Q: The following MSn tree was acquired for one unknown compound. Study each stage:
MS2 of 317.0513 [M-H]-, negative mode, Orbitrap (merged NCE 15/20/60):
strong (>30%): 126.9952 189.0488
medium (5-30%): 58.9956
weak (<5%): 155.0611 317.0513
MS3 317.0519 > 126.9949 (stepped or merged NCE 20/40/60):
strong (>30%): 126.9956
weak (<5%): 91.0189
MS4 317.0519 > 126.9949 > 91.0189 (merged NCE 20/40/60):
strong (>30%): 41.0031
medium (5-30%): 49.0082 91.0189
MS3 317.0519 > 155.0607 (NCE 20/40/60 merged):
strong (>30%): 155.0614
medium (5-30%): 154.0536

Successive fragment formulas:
C16H14ClN2OS- -(C10H10N2S)-> C6H4ClO- -(ClH)-> C6H3O-
Q: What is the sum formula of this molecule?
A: C16H15ClN2OS
Q: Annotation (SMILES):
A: Clc1ccc(OCCSCc2nc3ccccc3[nH]2)cc1
